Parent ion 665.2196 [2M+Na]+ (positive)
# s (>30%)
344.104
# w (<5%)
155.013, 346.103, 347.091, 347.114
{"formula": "C15H19N3O3S", "smiles": "COCc1ccsc1C(=O)NC(C)(c1noc(C)n1)C1CC1", "instrument": "Bruker timsTOF Pro 2", "collision_energy": "40 eV", "ccs": "243.4"}
